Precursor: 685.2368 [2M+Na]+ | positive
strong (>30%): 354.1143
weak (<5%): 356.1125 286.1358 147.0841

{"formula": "C18H21NO3S", "fragments": "354.1143 C18H21NNaO3S+", "smiles": "COc1cccc(C2CN(C(=O)c3csc(C)c3C)CCO2)c1", "instrument": "Bruker timsTOF Pro 2", "collision_energy": "60 eV", "ccs": "251.6"}
